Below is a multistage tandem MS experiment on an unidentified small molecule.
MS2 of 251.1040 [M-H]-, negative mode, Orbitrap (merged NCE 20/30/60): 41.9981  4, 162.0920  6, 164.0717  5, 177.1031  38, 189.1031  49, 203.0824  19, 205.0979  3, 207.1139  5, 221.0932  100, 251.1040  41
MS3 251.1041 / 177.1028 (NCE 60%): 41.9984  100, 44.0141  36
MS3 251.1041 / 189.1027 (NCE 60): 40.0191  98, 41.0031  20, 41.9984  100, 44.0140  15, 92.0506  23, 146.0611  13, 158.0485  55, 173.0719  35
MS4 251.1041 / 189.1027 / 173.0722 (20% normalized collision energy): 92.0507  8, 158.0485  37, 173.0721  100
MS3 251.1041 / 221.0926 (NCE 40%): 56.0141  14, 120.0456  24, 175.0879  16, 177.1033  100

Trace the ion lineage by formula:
C12H15N2O4-, minus C2H2O3 gives C10H13N2O-
C12H15N2O4-, minus CH2O3 gives C11H13N2O-, minus CH4 gives C10H9N2O-
C12H15N2O4-, minus CH2O gives C11H13N2O3-
1. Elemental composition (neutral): C12H16N2O4
2. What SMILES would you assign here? CN(C)c1cccc(C(=O)NC(CO)C(=O)O)c1
